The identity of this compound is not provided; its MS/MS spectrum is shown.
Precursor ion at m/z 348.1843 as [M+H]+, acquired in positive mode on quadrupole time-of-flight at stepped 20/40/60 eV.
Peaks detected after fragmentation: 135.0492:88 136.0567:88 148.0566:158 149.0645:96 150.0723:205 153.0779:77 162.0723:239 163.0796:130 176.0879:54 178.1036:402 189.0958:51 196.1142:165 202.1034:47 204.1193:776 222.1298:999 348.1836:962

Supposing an [M+H]+ ion, M works out to 348.1843 - 1.0073 = 347.1770 Da.
Against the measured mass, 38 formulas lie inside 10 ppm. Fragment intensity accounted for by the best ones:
C16H29NO5S +1.1 ppm, 93%
C17H22FN5O2 +3.7 ppm, 98%
C15H30N3O2PS -7.5 ppm, 93%
C12H25N7O3S +8.8 ppm, 95%
Since C17H22FN5O2 explains more fragment intensity than any rival, it was chosen (+3.7 ppm, RDBE 9).
Candidate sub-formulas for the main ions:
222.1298 C13H17FNO+, loss of C4H6N4O
204.1193 C13H15FN+, loss of C4H8N4O2
196.1142 C11H15FNO+, loss of C6H8N4O
178.1036 C11H13FN+, loss of C6H10N4O2
163.0796 C10H10FN+, loss of C7H13N4O2
162.0723 C10H9FN+, loss of C7H14N4O2
150.0723 C9H9FN+, loss of C8H14N4O2
149.0645 C9H8FN+, loss of C8H15N4O2
148.0566 C9H7FN+, loss of C8H16N4O2
Substructures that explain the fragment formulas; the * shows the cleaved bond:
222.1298 *C(C)c1cc(F)ccc1N1CCC(O)CC1
204.1193 *C1CCN(c2ccc(F)cc2C(*)C)CC1
196.1142 *c1cc(F)ccc1N1CCC(O)CC1
178.1036 *c1cc(F)ccc1N1CCC(*)CC1
The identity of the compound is CC(NC(=O)Nc1cn[nH]c1)c1cc(F)ccc1N1CCC(O)CC1, formula C17H22FN5O2.
